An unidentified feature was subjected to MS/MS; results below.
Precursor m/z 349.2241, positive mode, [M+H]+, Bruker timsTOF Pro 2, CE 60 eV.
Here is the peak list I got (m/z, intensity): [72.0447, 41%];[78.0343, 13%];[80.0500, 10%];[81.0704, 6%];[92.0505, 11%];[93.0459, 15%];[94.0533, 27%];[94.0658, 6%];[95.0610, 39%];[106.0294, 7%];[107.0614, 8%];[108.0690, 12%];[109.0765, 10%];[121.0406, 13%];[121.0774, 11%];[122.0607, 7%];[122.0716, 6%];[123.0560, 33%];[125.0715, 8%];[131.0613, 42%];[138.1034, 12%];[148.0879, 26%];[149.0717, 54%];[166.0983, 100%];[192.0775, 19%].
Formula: C18H28N4O3
Smiles: CN(C)C(=O)c1ccnc(NC(=O)NCC(C)(C)C2CCOCC2)c1
Name: N,N-dimethyl-2-({[2-methyl-2-(oxan-4-yl)propyl]carbamoyl}amino)pyridine-4-carboxamide
